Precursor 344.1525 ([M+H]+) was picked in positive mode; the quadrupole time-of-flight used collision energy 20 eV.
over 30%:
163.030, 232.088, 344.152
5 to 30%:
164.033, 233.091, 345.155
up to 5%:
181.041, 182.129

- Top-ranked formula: C17H18FN5O2
- Candidate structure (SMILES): CC(C)c1nc(C2CCCN2C(=O)c2cc(F)cc3[nH]cnc23)no1
